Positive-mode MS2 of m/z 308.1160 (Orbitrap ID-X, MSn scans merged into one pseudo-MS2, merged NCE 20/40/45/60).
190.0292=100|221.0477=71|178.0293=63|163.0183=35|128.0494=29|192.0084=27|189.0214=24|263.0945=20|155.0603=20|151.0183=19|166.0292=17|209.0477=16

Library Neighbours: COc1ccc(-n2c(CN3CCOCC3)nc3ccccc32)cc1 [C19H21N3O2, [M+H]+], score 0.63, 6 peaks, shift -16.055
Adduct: [M+H]+
Formula: C15H18ClN3O2
Fragments: 221.0477 C11H10ClN2O+, 189.0214 C10H6ClN2+, 128.0494 C9H6N+
Smiles: COc1ccc2ncc(Cl)c(NCC(C)(C)C(N)=O)c2c1
